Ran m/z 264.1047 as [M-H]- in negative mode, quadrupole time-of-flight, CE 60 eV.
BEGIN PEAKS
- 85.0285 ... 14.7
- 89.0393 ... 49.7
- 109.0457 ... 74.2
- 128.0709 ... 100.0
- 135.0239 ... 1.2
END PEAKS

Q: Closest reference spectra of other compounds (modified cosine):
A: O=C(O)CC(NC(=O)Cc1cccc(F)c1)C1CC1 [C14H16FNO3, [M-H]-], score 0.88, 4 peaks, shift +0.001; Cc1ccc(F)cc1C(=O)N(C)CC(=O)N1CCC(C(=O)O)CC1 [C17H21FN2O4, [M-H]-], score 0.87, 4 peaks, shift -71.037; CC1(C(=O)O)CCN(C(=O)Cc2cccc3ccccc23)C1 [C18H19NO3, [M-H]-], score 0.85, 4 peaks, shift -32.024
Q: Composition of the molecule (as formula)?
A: C14H16FNO3
Q: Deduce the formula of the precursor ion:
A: C14H15FNO3-
Q: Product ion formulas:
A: 128.0709 C6H10NO2-; 109.0457 C7H6F-; 89.0393 C7H5-; 85.0285 C4H5O2-
Q: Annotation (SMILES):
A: CC1(C(=O)O)CCN(C(=O)Cc2cccc(F)c2)C1
